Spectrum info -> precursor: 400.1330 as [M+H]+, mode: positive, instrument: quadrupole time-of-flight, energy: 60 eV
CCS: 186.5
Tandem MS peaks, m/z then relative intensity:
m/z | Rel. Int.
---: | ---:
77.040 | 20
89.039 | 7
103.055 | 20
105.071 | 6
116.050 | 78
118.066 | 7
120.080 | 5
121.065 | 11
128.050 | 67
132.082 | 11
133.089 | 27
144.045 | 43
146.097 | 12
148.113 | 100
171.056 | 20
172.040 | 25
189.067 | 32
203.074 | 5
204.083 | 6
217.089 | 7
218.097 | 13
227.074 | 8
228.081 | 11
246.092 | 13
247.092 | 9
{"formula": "C20H21N3O4S", "smiles": "CC(NC(=O)c1cc(O)nc2ccccc12)c1ccc(S(=O)(=O)N(C)C)cc1"}
